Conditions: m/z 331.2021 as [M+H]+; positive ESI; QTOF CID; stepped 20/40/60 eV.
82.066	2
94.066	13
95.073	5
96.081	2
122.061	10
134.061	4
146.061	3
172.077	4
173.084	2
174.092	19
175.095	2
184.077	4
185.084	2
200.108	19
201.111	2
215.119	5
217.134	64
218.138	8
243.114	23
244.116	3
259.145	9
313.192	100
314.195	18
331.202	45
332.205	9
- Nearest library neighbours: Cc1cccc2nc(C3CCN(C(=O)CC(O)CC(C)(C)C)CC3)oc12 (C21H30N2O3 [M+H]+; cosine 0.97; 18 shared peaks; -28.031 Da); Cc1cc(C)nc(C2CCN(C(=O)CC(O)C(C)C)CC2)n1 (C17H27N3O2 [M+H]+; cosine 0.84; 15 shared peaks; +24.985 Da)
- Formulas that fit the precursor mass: C19H26N2O3 (+1.5 ppm), C9H27FN8O2S (-4.1 ppm), C17H25F3N2O (+8.9 ppm); 25 CHNOPSFCl formulas within 10 ppm
- Neutral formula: C19H26N2O3
- Write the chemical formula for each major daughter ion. 313.192 C19H25N2O2+; 259.145 C15H19N2O2+; 243.114 C14H15N2O2+; 217.134 C13H17N2O+; 200.108 C13H14NO+; 174.092 C11H12NO+; 122.061 C7H8NO+; 94.066 C6H8N+
- Deduced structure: Cc1cccc2nc(C3CCN(C(=O)CC(O)C(C)C)CC3)oc12
